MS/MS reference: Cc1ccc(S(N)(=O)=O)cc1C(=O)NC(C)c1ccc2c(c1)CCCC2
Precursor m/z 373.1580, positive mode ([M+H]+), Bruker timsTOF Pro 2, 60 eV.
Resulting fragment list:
91.0546,13 C7H7+ / 115.0547,11 C9H7+ / 117.0704,100 C9H9+ / 119.0827,2 / 129.0700,5 C10H9+ / 130.0780,8 C10H10+ / 131.0861,28 C10H11+ / 159.1175,32 C12H15+
CCS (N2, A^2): 197.7
